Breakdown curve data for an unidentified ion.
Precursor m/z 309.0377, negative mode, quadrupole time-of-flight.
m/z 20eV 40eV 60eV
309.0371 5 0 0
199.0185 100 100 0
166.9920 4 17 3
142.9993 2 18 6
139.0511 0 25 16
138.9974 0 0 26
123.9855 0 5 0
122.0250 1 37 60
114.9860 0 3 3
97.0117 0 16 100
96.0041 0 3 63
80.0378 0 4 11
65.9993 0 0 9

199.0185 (C7H7N2O3S-) dominates at low energy and 97.0117 (C5H5S-) at high energy.
Which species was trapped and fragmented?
[M-H]-
What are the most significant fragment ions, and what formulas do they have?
199.0185 C7H7N2O3S-; 166.9920 C6H3N2O2S-; 142.9993 C6H7S2-; 139.0511 C6H7N2O2-; 138.9974 C5H3N2OS-; 122.0250 C6H4NO2-; 97.0117 C5H5S-; 96.0041 C5H4S-
Based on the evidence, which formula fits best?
C13H14N2O3S2
Structure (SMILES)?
COC(=O)c1c(SCCc2cccs2)nc(=O)[nH]c1C
